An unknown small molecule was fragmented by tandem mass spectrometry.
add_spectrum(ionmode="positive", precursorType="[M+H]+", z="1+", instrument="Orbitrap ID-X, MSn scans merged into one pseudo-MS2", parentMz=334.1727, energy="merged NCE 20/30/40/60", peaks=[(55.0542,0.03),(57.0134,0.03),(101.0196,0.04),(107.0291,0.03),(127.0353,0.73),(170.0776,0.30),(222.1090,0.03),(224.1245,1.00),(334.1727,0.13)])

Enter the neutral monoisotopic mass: 333.1653
Best-matching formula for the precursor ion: C18H22F2N3O+
Interpreted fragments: 224.1245 C13H16F2N+; 170.0776 C9H10F2N+; 127.0353 C7H5F2+
m/z 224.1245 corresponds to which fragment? C13H16F2N+
What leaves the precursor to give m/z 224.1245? C5H6N2O
Formula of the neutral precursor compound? C18H21F2N3O
Rings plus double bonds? 9
What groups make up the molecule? tertiary amine; benzene ring; piperidine; pyrimidine; aryl fluoride
2D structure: Cc1cnc(OCC2CCCN(Cc3cc(F)cc(F)c3)C2)nc1
